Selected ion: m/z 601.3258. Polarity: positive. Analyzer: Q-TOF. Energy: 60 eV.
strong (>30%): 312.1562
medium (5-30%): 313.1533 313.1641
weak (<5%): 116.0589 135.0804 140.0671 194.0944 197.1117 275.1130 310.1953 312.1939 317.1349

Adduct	[2M+Na]+
Formula	C17H23NO3
Smiles	CC1COC(c2ccccc2)C(C)N1C(=O)C1CCCO1
Name	3,5-dimethyl-4-(oxolane-2-carbonyl)-2-phenylmorpholine
